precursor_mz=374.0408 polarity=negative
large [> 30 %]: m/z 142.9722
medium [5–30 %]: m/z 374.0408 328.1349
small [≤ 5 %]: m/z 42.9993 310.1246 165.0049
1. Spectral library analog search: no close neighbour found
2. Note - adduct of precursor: [M-H]-
3. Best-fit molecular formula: C19H15ClFNO2S
4. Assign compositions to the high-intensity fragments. 142.9722 C6H4ClS-
5. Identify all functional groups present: carboxylic acid, benzene ring, indole, aryl fluoride, aryl chloride
6. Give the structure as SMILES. c1cc(Cl)ccc1Sc1c2n(c3cc(F)ccc13)CCC2CC(=O)O
7. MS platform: Orbitrap ID-X
8. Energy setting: NCE 15/20/60 merged
